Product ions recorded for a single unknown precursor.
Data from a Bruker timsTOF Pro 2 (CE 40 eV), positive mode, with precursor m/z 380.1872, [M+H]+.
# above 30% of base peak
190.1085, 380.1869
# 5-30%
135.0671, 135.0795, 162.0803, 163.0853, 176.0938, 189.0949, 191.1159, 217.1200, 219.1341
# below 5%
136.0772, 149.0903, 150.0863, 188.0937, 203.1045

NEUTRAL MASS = 379.1790
FRAGMENTS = 219.1341 C10H15N6+, 217.1200 C10H13N6+, 190.1085 C9H12N5+, 176.0938 C8H10N5+, 135.0671 C6H7N4+
FORMULA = C16H25N7O2S
NAME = 1-{3-methyl-[1,2,4]triazolo[4,3-b]pyridazin-6-yl}-4-[(3-methylpiperidin-1-yl)sulfonyl]piperazine
SMILES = C1(C)CCCN(S(=O)(=O)N2CCN(c3ccc4nnc(C)n4n3)CC2)C1
